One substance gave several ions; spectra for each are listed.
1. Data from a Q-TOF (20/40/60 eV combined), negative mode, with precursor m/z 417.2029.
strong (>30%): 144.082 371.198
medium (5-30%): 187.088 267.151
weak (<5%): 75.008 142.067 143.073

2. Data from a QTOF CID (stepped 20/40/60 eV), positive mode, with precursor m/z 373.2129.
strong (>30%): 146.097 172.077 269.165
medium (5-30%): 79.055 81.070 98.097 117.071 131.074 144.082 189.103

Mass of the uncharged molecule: 372.2047 from 417.2029 as [M+HCOO]-, 372.2056 from 373.2129 as [M+H]+.
Q: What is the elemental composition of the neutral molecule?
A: C21H28N2O4
Q: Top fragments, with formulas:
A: from the [M+H]+ precursor, 269.165 C17H21N2O+, 172.077 C11H10NO+, 146.097 C10H12N+, 131.074 C9H9N+, 81.070 C6H9+
Q: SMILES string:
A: CCOC(=O)COC1CCC(NC(=O)c2cc3c(C)c(C)ccc3[nH]2)CC1
Q: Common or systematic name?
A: ethyl 2-{[4-(4,5-dimethyl-1H-indole-2-amido)cyclohexyl]oxy}acetate
